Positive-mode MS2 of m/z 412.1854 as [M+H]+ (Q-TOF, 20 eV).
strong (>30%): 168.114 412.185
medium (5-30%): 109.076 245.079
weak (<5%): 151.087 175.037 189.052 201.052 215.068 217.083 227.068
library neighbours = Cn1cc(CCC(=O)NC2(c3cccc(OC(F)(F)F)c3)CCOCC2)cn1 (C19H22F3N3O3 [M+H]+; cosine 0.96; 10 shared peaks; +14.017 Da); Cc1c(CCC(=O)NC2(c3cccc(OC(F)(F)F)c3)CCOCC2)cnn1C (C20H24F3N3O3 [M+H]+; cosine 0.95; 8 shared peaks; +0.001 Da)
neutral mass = 411.1770
formula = C20H24F3N3O3
groups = amide, benzene ring, pyrazole, trifluoromethyl
name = 3-(1,3-dimethyl-1H-pyrazol-4-yl)-N-{4-[3-(trifluoromethoxy)phenyl]oxan-4-yl}propanamide
smiles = Cc1nn(C)cc1CCC(=O)NC1(c2cccc(OC(F)(F)F)c2)CCOCC1
